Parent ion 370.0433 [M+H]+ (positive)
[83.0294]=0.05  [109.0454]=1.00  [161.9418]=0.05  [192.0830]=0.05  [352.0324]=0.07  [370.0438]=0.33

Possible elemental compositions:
C15H13ClFN3O3S (+2.7 ppm), C11H17ClF4NO2PS (+4.9 ppm), C16H8FN5O3S (+7.7 ppm), C14H13Cl2N5O3 (-9.5 ppm); 160 CHNOPSFCl formulas within 10 ppm
From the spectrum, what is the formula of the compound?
C15H13ClFN3O3S
Annotated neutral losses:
H2O (water) to 352.0324
Structure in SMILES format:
O=C(NC1CCN(Cc2ccc(F)cc2)C1=O)c1snc(O)c1Cl
MS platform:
Bruker timsTOF Pro 2
Which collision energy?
20/40/60 eV combined
Collision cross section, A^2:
182.9
